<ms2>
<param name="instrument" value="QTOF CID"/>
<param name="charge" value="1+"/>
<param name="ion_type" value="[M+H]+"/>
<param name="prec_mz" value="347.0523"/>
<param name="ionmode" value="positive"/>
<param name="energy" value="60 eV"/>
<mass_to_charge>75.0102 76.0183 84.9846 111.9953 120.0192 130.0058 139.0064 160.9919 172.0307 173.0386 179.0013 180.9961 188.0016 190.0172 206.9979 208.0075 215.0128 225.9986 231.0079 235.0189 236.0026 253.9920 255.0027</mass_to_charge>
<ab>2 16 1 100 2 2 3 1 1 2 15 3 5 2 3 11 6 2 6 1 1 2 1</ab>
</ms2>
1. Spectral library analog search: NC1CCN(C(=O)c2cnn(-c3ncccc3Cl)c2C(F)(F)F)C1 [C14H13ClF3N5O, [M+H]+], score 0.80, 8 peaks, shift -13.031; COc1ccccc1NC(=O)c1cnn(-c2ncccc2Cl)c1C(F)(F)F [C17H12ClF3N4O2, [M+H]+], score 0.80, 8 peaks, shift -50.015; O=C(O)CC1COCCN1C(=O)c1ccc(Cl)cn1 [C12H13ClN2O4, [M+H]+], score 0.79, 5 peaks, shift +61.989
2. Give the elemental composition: C13H10ClF3N4O2
3. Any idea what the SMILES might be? O=C(c1cnn(-c2ncccc2Cl)c1C(F)(F)F)N1CC(O)C1
4. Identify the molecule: 1-[1-(3-chloropyridin-2-yl)-5-(trifluoromethyl)-1H-pyrazole-4-carbonyl]azetidin-3-ol
